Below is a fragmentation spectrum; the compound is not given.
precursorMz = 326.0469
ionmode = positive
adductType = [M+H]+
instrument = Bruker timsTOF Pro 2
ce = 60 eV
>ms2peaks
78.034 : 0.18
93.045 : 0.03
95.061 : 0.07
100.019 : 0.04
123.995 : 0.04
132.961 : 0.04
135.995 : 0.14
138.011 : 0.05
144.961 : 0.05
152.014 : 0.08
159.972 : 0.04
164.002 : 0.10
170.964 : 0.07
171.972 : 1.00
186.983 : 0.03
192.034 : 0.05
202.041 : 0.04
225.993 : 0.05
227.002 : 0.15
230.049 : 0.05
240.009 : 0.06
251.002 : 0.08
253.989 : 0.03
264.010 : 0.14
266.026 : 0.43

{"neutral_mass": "325.0385", "formula": "C14H13Cl2N3O2", "smiles": "COC(=O)C1CCn2c(nnc2-c2cc(Cl)ccc2Cl)C1", "name": "methyl 3-(2,5-dichlorophenyl)-5H,6H,7H,8H-[1,2,4]triazolo[4,3-a]pyridine-7-carboxylate"}
